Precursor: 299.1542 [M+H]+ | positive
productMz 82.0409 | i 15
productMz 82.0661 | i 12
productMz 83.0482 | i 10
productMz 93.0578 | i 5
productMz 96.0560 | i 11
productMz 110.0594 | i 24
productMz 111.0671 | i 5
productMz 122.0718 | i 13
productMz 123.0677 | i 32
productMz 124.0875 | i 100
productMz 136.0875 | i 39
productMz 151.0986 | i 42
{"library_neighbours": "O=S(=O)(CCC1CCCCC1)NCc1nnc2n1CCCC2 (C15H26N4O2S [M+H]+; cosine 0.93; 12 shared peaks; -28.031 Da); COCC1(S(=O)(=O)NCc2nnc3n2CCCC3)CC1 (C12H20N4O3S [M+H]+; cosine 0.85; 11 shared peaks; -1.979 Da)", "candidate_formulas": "C13H22N4O2S (+1.9 ppm), C8H17F3N8O (-2.7 ppm), C12H26O6S (+6.4 ppm), C13H19FN4O3 (+9.4 ppm); 26 CHNOPSFCl formulas within 10 ppm", "formula": "C13H22N4O2S", "fragments": "151.0986 C7H11N4+; 136.0875 C7H10N3+; 124.0875 C6H10N3+; 123.0677 C5H7N4+; 122.0718 C6H8N3+; 111.0671 C4H7N4+; 96.0560 C4H6N3+; 82.0409 C3H4N3+", "smiles": "n1nc(CNS(=O)(=O)CC2CCCC2)n2c1CCCC2", "instrument": "Bruker timsTOF Pro 2", "collision_energy": "60 eV", "ccs": "172.5"}
